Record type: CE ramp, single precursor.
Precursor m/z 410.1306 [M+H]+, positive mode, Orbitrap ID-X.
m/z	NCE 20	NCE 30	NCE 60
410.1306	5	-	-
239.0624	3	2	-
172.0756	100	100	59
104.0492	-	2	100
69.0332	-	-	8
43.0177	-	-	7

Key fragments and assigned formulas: 172.0756 C11H10NO+
Which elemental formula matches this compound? C22H17F2N3O3
What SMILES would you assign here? Cc1oc(-c2ccccc2)nc1Cn1c(=O)n(C2CC2)c(=O)c2cc(F)c(F)cc21
